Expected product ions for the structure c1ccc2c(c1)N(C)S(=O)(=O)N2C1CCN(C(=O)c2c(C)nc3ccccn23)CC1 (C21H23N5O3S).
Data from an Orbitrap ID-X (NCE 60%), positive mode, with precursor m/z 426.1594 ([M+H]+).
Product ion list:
159.055 100
159.091 41 C10H11N2+
188.082 31 C10H10N3O+
119.060 28 C7H7N2+
131.060 27 C8H7N2+
176.082 13 C9H10N3O+
172.099 9 C11H12N2+
187.124 9
